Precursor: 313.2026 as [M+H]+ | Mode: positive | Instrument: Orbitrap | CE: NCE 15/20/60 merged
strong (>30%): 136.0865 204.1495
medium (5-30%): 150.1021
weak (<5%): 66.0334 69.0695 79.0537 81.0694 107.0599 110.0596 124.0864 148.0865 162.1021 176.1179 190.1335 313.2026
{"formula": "C18H24N4O", "precursor_ion": "C18H25N4O+", "smiles": "Cc1cc(OCC2CCN(c3ncnc(C)c3C)CC2)ccn1"}
